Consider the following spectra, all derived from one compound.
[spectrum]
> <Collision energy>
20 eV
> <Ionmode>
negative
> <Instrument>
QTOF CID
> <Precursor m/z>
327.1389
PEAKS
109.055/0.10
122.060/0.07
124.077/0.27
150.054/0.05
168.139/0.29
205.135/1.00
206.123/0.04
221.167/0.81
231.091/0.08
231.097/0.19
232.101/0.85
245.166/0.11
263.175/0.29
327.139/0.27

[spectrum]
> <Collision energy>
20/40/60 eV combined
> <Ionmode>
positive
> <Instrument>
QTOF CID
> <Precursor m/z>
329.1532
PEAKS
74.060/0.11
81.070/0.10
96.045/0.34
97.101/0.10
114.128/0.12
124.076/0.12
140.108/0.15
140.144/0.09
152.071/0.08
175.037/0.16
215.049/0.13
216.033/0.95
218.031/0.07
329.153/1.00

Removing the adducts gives 328.1462 from 327.1389 as [M-H]-, 328.1459 from 329.1532 as [M+H]+.
Which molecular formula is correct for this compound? C15H24N2O4S. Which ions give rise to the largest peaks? from the [M+H]+ precursor, 216.033 C8H10NO4S+; 215.049 C8H11N2O3S+; 140.108 C8H14NO+; 114.128 C7H16N+; 96.045 C5H6NO+. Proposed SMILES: Cc1cc(CS(=O)(=O)C(C)C(=O)NCC2CCCCC2)no1.
